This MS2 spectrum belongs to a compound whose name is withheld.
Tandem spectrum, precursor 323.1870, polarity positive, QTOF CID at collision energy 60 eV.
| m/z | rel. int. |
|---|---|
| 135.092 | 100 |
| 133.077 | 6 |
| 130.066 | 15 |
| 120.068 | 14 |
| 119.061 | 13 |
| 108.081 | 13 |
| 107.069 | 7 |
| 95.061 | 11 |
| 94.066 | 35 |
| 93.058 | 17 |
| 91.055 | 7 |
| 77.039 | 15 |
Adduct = [M+H]+
Formula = C19H22N4O
Rdbe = 11
Smiles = Cn1ncc2c1CCCC2NC(=O)CCc1c[nH]c2ccccc12
Name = 3-(1H-indol-3-yl)-N-(1-methyl-4,5,6,7-tetrahydro-1H-indazol-4-yl)propanamide
